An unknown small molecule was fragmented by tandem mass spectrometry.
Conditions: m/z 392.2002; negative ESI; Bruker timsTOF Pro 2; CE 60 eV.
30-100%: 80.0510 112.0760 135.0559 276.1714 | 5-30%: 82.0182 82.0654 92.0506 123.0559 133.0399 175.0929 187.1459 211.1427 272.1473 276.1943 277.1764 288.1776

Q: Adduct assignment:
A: [M+HCOO]-
Q: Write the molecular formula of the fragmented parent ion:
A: C17H28F2N3O5-
Q: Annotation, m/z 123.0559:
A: C6H7N2O-
Q: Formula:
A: C16H27F2N3O3
Q: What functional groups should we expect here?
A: amide; lactam; alcohol; tertiary amine; pyrrolidine
Q: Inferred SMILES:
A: C(O)C1CC(F)(F)CN1CC(=O)NCCCN1CCCCCC1=O
